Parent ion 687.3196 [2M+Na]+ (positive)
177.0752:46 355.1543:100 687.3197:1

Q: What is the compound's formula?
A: C17H21FN4O2
Q: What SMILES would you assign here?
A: CC(=O)N(C)Cc1cn(C2(c3ccc(F)cc3)CCOCC2)nn1
Q: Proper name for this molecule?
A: N-({1-[4-(4-fluorophenyl)oxan-4-yl]-1H-1,2,3-triazol-4-yl}methyl)-N-methylacetamide
Q: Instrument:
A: Bruker timsTOF Pro 2
Q: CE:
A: 20/40/60 eV combined
Q: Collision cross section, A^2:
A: 258.3
